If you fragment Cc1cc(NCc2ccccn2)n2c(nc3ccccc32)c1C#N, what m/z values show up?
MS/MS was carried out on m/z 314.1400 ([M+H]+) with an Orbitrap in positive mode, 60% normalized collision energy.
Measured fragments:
195.0790: 100, 93.0571: 91, 110.0598: 64, 222.0901: 63, 235.0980: 41, 208.0869: 33, 157.0759: 26, 182.0713: 26
